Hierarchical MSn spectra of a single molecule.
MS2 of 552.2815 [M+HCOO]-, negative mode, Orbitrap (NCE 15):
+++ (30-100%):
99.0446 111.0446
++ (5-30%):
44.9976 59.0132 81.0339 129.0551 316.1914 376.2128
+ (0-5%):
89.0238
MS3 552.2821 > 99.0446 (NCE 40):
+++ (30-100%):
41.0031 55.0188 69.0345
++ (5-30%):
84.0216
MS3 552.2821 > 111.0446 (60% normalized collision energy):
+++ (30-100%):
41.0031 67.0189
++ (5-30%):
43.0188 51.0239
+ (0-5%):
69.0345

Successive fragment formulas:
C28H42NO10- -(C23H35NO8)-> C5H7O2-
C28H42NO10- -(C22H35NO8)-> C6H7O2-
State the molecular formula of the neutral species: C27H41NO8. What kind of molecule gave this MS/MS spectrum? Lipids and lipid-like molecules / Fatty Acyls. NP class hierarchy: Fatty acids; Fatty amides. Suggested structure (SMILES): C(=CC(C)=CCC1OC(C)C(NC(=O)C=CC(C)OC(C)=O)CC1C)C1OC(C)(O)CC2(CO2)C1O. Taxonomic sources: Burkholderia thailandensis.
